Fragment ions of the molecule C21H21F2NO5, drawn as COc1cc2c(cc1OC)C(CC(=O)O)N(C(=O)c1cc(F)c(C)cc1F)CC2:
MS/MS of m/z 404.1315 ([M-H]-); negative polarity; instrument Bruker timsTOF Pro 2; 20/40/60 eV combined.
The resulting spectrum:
87.0242 4 = C7H3- | 107.0306 63 = C7H4F- | 127.0363 100 = C7H5F2- | 147.0448 4 = C9H7O2- | 232.0984 2 = C13H14NO3- |
360.1425 76 = C20H20F2NO3- | 404.1324 52 = C21H20F2NO5-
CCS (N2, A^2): 196.8
